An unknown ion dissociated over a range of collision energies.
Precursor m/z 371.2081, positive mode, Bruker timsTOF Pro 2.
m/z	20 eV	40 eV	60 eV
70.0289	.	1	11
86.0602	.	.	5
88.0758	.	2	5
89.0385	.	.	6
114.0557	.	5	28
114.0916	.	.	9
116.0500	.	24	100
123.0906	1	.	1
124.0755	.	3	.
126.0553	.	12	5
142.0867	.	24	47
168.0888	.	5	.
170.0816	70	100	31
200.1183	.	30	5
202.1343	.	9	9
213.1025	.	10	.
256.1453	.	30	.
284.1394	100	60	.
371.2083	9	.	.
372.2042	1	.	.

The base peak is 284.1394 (C16H18N3O2+) when the collision energy is low and 116.0500 (C8H6N+) when it is high.
Adduct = [M+H]+
Fragments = 284.1394 C16H18N3O2+, 256.1453 C15H18N3O+, 200.1183 C12H14N3+, 170.0816 C8H12NO3+, 142.0867 C7H12NO2+, 126.0553 C6H8NO2+, 116.0500 C8H6N+, 114.0557 C5H8NO2+
Formula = C20H26N4O3
Smiles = N#Cc1ccc(CN2CCN(C(=O)CCC(=O)N3CCOCC3)CC2)cc1
